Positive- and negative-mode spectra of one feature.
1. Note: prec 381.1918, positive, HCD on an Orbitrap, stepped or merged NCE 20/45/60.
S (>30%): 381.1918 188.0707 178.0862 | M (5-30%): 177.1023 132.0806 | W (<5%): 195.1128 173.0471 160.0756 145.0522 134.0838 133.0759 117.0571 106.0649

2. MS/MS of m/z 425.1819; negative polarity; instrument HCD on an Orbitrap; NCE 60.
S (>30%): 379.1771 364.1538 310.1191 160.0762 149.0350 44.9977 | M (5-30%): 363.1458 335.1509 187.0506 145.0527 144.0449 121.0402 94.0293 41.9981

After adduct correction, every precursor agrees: 380.1845 from 381.1918 as [M+H]+; 380.1837 from 425.1819 as [M+HCOO]-.
Q: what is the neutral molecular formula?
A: C21H24N4O3
Q: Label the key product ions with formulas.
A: from the [M+HCOO]- precursor, 379.1771 C21H23N4O3-, 363.1458 C20H19N4O3-, 310.1191 C17H16N3O3-, 187.0506 C10H7N2O2-, 160.0762 C10H10NO-
Q: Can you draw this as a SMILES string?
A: CC1(C)C(=O)Nc2cc(C(=O)NCc3cccc(N4CCOCC4)n3)ccc21
